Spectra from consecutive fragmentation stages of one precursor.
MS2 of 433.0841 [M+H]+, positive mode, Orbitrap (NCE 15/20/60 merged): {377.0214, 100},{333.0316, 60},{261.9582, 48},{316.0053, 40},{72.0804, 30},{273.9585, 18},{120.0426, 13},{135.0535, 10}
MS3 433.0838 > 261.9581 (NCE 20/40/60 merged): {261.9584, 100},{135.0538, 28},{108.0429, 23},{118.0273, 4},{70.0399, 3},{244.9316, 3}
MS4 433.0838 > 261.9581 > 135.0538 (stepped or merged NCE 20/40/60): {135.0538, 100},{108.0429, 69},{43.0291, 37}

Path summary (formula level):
C14H22IN6O2+ -(C9H17NO2)-> C5H5IN5+ -(I)-> C5H5N5+
formula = C14H21IN6O2
smiles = CC(C)(C)OC(=O)NCCCCn1nc(I)c2c(N)ncnc21
